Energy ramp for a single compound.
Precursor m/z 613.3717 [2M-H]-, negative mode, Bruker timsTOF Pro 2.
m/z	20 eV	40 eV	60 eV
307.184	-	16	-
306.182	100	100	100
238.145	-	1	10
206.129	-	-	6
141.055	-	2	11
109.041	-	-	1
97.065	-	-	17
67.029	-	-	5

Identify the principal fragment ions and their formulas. 306.182 C16H24N3O3-; 238.145 C13H20NO3-; 141.055 C7H9O3-; 97.065 C6H9O-. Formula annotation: C16H25N3O3. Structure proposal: O=C(O)CC(C)(C)CC(=O)N1CCC(C)C(n2ccnc2)C1.
